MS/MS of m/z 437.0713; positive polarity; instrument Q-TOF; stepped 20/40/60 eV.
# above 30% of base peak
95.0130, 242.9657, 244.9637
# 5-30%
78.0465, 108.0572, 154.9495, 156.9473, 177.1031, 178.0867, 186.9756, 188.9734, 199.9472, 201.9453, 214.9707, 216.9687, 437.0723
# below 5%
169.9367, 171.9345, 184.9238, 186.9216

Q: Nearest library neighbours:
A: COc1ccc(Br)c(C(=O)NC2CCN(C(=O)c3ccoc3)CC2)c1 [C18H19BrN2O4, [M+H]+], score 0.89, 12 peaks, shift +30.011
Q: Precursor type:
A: [M+H]+
Q: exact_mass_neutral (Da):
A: 436.0634
Q: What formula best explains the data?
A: C19H21BrN2O5
Q: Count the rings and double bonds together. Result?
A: 10
Q: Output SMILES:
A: COc1cc(C(=O)NC2CCN(C(=O)c3ccoc3)CC2)cc(OC)c1Br
